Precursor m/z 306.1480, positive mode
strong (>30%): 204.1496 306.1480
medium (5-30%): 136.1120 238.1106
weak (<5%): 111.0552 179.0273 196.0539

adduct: [M+H]+
neutral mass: 305.1407
formula: C15H20ClN5
groups: tertiary amine, piperidine, pyrrolidine, pyrazole, aryl chloride
smiles: Clc1cnn(C2CC3CCC(C2)N3CCn2cccn2)c1
instrument: Orbitrap ID-X
collision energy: NCE 20
